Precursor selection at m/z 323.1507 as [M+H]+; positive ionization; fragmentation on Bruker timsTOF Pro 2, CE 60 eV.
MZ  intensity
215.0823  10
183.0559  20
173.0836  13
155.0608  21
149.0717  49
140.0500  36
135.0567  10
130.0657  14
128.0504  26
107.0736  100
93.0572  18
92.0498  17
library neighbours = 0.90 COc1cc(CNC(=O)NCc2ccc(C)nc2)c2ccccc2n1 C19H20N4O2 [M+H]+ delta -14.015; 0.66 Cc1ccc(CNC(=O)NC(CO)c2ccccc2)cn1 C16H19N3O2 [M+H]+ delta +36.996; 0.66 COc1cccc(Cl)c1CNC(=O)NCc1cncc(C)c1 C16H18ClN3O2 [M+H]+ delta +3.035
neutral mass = 322.1430
candidate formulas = C18H18N4O2 (+1.4 ppm), C13H21F3N4S (-1.5 ppm), C10H19F5N4O2 (+1.9 ppm), C18H26OS2 (+2.8 ppm), C11H23N4O5P (+8.7 ppm); 41 CHNOPSFCl formulas within 10 ppm
formula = C18H18N4O2
precursor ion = C18H19N4O2+
smiles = c1ncccc1CNC(=O)NCc1cc(OC)nc2ccccc12
